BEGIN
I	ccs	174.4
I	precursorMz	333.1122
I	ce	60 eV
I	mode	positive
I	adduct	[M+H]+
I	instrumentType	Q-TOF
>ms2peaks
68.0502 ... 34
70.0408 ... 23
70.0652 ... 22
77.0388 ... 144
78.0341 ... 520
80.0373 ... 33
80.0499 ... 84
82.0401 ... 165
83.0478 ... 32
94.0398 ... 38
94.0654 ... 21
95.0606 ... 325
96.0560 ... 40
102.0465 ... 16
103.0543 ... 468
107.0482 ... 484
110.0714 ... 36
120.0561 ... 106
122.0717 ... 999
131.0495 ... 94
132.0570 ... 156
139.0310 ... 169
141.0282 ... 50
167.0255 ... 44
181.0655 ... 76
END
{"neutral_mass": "332.1040", "precursor_ion": "C16H18ClN4O2+", "fragments": "139.0310 C8H8Cl+, 122.0717 C6H8N3+, 120.0561 C6H6N3+, 107.0482 C7H7O+, 103.0543 C8H7+, 82.0401 C3H4N3+, 78.0341 C5H4N+, 77.0388 C6H5+", "diagnostic_ions": "77.0388 = phenyl", "formula": "C16H17ClN4O2", "rdbe": "10", "groups": "amide, benzene ring, aryl chloride", "smiles": "O=C(NC1(c2nnc[nH]2)CCC1)C1COc2ccc(Cl)cc2C1"}
